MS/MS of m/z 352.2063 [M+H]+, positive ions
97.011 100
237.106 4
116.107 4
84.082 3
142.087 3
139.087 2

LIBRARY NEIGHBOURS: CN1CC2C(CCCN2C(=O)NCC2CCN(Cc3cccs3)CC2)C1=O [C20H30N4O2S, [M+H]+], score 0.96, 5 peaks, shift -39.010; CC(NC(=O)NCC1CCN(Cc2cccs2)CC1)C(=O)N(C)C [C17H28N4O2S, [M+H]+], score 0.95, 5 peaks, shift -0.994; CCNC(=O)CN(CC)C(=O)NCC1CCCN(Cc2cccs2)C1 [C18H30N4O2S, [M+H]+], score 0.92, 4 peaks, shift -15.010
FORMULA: C18H29N3O2S
PRECURSOR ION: C18H30N3O2S+
FRAGMENTS: 237.106 C12H17N2OS+; 142.087 C7H12NO2+; 116.107 C6H14NO+; 97.011 C5H5S+; 84.082 C5H10N+
DIAGNOSTIC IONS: 84.082 = tetrahydropyridinium (piperidine type)
SMILES: COC1CCCN(C(=O)NCC2CCN(Cc3cccs3)CC2)C1
INSTRUMENT: Bruker timsTOF Pro 2
COLLISION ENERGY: 40 eV
